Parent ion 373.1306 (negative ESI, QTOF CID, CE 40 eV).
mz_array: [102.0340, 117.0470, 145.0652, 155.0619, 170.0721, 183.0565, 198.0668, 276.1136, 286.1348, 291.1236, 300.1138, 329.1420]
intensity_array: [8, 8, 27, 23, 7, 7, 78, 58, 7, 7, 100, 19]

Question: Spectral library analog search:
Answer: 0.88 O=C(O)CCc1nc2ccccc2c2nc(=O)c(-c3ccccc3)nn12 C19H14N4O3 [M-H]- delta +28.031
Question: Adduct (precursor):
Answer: [M-H]-
Question: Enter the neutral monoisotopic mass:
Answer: 374.1379
Question: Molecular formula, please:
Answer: C21H18N4O3
Question: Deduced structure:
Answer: CCc1ccc(-c2nn3c(CCC(=O)O)nc4ccccc4c3nc2=O)cc1
